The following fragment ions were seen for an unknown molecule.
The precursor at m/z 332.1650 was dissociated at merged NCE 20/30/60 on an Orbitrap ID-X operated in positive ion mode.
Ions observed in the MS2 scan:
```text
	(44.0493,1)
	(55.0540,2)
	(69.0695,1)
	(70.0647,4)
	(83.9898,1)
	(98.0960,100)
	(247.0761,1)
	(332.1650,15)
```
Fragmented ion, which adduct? [M+H]+. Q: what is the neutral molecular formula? C15H21N7S. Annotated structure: CC(C)c1cc(-c2nn3c(CN4CCCCC4)nnc3s2)n[nH]1.
